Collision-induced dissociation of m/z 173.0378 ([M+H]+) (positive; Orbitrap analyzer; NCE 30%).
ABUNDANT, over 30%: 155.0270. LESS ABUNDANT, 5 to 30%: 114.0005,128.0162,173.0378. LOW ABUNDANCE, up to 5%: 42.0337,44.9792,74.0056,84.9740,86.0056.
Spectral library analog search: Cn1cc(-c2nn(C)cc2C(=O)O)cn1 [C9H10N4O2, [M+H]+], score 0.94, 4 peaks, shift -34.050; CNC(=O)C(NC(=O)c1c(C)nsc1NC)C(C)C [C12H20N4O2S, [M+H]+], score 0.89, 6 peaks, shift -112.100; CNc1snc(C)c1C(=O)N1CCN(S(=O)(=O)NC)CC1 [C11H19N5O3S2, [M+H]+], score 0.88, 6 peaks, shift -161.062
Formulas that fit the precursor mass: C6H8N2O2S (-0.7 ppm), C5H10ClFO3 (+1.6 ppm), C4H10FO4P (+2.6 ppm); 4 CHNOPSFCl formulas within 5 ppm
Proposed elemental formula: C6H8N2O2S
Predicted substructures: carboxylic acid
Please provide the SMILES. CNc1snc(C)c1C(=O)O
Putative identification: 3-methyl-5-(methylamino)-1,2-thiazole-4-carboxylic acid
